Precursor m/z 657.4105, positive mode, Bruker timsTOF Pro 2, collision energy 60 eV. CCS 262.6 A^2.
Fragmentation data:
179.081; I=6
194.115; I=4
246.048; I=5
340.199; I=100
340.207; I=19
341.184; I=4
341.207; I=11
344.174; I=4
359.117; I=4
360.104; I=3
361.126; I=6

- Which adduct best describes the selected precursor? [2M+Na]+
- Mass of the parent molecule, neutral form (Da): 317.2103
- Which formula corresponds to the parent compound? C18H27N3O2
- What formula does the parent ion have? C36H54N6NaO4+
- Assign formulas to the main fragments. 340.199 C18H27N3NaO2+, 179.081 C9H11N2O2+
- Propose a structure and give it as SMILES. Cc1ccccc1C1(CNC(=O)NCCC(=O)NC(C)C)CC1
